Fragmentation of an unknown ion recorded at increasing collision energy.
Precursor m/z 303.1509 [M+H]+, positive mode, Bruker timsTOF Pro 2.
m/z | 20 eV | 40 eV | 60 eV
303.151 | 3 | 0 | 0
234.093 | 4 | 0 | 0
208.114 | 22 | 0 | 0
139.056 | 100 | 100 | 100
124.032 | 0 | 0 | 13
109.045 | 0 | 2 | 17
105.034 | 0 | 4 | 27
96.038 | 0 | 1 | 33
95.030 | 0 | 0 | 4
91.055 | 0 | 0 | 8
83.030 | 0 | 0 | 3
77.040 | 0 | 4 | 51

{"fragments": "208.114 C12H15FNO+, 139.056 C8H8FO+, 124.032 C7H5FO+, 109.045 C7H6F+, 105.034 C7H5O+, 96.038 C6H5F+", "formula": "C17H19FN2O2", "smiles": "COc1ccc(CN2CCC(Oc3ccncc3)C2)cc1F"}
